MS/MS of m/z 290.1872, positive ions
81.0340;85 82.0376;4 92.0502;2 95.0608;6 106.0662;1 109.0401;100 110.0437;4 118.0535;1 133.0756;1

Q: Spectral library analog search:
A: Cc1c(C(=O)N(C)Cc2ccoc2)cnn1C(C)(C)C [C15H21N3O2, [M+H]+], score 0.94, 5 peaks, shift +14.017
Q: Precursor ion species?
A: [M+H]+
Q: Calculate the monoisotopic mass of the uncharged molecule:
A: 289.1790
Q: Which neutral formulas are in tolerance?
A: C14H28NO3P (-2.6 ppm), C16H23N3O2 (+3.1 ppm), C15H28ClNO2 (-3.2 ppm), C11H23F4N3O (+7.6 ppm); 10 CHNOPSFCl formulas within 10 ppm
Q: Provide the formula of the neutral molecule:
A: C16H23N3O2
Q: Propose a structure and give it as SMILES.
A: CCC(CC)n1nc(C(=O)N(C)Cc2ccoc2)cc1C
Q: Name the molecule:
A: N-[(furan-3-yl)methyl]-N,5-dimethyl-1-(pentan-3-yl)-1H-pyrazole-3-carboxamide
Q: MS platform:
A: Bruker timsTOF Pro 2
Q: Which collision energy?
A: 60 eV
